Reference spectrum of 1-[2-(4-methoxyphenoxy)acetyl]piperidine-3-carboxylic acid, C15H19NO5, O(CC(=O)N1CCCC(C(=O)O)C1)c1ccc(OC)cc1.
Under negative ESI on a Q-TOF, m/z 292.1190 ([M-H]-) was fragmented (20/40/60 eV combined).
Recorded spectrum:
108.022; 100.0 / 120.046; 21.2 / 123.045; 17.5 / 128.071; 25.0 / 180.066; 12.5 / 190.124; 29.7 / 292.118; 62.7
CCS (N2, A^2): 172.3
